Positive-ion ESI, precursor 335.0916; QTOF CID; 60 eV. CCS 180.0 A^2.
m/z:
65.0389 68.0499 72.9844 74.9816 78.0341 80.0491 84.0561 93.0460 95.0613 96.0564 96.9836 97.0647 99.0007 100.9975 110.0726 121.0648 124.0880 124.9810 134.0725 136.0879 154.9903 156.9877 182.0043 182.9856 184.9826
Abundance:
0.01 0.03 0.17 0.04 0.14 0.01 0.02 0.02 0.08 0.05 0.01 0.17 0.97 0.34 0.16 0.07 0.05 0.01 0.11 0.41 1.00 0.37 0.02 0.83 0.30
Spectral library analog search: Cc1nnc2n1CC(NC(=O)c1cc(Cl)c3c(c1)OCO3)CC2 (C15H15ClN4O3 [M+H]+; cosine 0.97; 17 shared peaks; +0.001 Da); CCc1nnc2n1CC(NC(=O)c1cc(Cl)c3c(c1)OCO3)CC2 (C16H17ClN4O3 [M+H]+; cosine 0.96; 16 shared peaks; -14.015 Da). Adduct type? [M+H]+. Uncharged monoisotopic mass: 334.0833. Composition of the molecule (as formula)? C15H15ClN4O3. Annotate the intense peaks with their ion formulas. 182.9856 C8H4ClO3+; 154.9903 C7H4ClO2+; 124.0880 C6H10N3+; 110.0726 C5H8N3+; 99.0007 C5H4Cl+; 96.0564 C4H6N3+; 95.0613 C5H7N2+; 78.0341 C5H4N+. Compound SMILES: Cc1nc2n(n1)CC(NC(=O)c1cc(Cl)c3c(c1)OCO3)CC2.
